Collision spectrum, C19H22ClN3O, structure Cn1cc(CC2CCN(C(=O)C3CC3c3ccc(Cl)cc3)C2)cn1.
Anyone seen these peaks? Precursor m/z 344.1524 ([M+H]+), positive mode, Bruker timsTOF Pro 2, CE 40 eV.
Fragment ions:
144.0575 100
166.1345 44 C9H16N3+
95.0606 23 C5H7N2+
149.1078 18 C9H13N2+
115.0546 12 C9H7+
143.0496 10 C10H7O+
179.0267 9 C10H8ClO+
137.1078 7 C8H13N2+
116.0618 7 C9H8+
151.0314 6 C9H8Cl+
192.1137 5 C10H14N3O+
161.0157 4 C10H6Cl+
97.0762 4 C5H9N2+
CCS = 180.5
